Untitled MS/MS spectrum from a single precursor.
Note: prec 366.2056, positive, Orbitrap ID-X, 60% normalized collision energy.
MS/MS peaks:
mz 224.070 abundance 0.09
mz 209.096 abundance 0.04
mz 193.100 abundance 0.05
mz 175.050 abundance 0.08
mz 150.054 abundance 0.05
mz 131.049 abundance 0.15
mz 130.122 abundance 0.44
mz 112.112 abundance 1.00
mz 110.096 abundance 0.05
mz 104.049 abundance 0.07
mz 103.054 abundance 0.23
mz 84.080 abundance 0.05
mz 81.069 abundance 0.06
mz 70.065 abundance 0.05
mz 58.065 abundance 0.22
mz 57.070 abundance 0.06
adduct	[M+H]+
neutral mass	365.1991
diagnostic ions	84.080 = tetrahydropyridinium (piperidine type), 57.070 = butyl cation
formula	C23H27NO3
smiles	c12ccccc1CCc1ccccc1C2(O)C(=O)OCC1CCCCN1C
